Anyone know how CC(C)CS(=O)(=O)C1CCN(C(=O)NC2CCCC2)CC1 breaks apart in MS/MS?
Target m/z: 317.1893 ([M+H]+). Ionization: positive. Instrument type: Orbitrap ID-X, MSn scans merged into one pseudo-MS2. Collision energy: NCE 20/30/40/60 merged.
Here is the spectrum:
Tall (30-100%): 55.0542 [C4H7+] 84.0806 [C5H10N+] 206.1209 [C9H20NO2S+]
Medium (5-30%): 42.0338 [C2H4N+] 56.0494 [C3H6N+] 57.0698 [C4H9+] 67.0541 [C5H7+] 123.0472 [C4H11O2S+] 317.1896 [C15H29N2O3S+]
Short (0-5%): 69.0697 [C5H9+] 232.1001 [C10H18NO3S+]
